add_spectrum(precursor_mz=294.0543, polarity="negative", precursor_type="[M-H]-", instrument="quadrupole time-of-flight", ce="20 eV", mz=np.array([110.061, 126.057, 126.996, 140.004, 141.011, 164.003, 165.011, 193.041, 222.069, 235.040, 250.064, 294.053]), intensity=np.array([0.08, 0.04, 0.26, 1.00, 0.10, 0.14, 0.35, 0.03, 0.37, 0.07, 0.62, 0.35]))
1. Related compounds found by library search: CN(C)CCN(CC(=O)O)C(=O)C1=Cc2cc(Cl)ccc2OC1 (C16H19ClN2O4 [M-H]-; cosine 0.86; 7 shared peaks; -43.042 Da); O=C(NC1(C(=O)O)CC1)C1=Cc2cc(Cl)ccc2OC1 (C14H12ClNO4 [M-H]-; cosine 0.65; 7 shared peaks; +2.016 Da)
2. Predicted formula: C14H14ClNO4
3. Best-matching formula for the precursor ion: C14H13ClNO4-
4. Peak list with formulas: 250.064 C13H13ClNO2-, 222.069 C12H13ClNO-, 140.004 C7H5ClO-
5. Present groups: carboxylic acid; amide; benzene ring; aryl chloride
6. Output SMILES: CC(C(=O)O)N(C)C(=O)C1=Cc2cc(Cl)ccc2OC1
